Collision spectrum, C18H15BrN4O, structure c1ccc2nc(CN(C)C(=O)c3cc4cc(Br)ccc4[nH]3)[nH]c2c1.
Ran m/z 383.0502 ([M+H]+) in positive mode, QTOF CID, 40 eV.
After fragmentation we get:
m/z  Rel. Int.  annotation
104.0501  2
119.0609  19  C7H7N2+
131.0609  100  C8H7N2+
162.1033  26  C9H12N3+
221.9562  9  C9H5BrNO+
